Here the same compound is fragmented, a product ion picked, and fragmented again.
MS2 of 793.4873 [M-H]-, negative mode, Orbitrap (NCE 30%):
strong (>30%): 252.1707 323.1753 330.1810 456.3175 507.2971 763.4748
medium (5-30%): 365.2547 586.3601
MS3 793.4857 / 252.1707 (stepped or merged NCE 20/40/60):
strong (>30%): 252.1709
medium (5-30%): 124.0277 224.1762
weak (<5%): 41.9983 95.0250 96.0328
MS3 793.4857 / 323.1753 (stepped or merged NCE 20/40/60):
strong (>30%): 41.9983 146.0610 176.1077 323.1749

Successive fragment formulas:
C43H65N6O8-, minus C30H43N3O6 gives C13H22N3O2-
C43H65N6O8-, minus C23H42N4O6 gives C20H23N2O2-
Formula: C43H66N6O8
Smiles: C(=O)(NC(CO)C(=O)OC)C(CCCCN(CC)CC)NC(=O)C(CC(C)C)NC(=O)C(C)NC(=O)C(Cc1ccccc1)NC(=O)c1ccc(C(C)(C)C)cc1
